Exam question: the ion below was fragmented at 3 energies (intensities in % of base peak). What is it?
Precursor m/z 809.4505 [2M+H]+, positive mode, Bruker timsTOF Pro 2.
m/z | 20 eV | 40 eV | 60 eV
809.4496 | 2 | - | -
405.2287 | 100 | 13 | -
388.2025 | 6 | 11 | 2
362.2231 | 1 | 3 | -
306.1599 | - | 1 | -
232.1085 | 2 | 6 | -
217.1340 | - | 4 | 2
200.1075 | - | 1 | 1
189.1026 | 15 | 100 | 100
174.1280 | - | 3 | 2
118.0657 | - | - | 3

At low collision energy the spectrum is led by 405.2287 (C24H29N4O2+); at high energy, 189.1026 (C11H13N2O+) takes over.
Question: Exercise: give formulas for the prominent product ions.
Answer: 405.2287 C24H29N4O2+; 388.2025 C24H26N3O2+; 189.1026 C11H13N2O+
Question: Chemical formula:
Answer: C24H28N4O2
Question: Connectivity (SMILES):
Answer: CC(NC(=O)c1cc2cc(C(C)(C)C)ccc2[nH]1)c1cccc(N2CCNC2=O)c1
